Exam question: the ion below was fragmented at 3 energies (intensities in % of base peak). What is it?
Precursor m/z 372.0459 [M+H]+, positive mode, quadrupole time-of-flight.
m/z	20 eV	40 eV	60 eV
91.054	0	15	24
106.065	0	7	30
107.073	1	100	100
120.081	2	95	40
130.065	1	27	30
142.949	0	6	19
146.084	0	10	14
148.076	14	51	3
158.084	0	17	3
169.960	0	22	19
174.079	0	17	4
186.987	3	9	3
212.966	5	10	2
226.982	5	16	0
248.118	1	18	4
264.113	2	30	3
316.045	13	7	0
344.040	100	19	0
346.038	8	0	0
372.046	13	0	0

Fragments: 212.966 C7H6BrN2O+; 174.079 C8H8N5+; 169.960 C6H5BrN+; 91.054 C7H7+
Formula: C16H14BrN5O
Smiles: Cc1cccc(-n2cc(C(=O)Nc3ccc(Br)c(C)n3)nn2)c1
Name: N-(5-bromo-6-methylpyridin-2-yl)-1-(3-methylphenyl)-1H-1,2,3-triazole-4-carboxamide
